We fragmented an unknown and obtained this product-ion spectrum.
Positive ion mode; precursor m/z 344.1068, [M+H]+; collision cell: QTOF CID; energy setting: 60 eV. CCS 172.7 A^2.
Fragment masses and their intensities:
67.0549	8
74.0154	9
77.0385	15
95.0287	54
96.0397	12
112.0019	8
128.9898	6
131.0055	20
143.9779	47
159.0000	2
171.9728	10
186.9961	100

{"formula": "C16H19ClFNO4", "smiles": "O(C)c1cc(F)c(C(=O)NC2CC(O)C23CCOCC3)c(Cl)c1"}
